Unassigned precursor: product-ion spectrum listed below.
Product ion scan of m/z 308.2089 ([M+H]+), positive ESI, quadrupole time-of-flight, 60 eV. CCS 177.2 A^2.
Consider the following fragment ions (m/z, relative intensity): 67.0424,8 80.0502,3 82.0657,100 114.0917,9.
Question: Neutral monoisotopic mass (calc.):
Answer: 307.2008
Question: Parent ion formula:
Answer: C15H26N5O2+
Question: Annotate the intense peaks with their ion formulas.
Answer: 114.0917 C6H12NO+, 82.0657 C5H8N+, 67.0424 C4H5N+
Question: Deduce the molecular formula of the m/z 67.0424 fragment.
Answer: C4H5N+
Question: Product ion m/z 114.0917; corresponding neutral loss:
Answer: C9H14N4O
Question: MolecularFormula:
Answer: C15H25N5O2
Question: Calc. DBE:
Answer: 6
Question: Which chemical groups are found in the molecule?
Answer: amide; methoxy; tertiary amine; aniline nitrogen; piperazine; pyrrolidine; pyrazole
Question: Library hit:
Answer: 1-[(2S,4S)-4-methoxy-1-methylpyrrolidine-2-carbonyl]-4-(5-methyl-1H-pyrazol-3-yl)piperazine
Question: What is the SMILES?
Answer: COC1CC(C(=O)N2CCN(c3cc(C)[nH]n3)CC2)N(C)C1
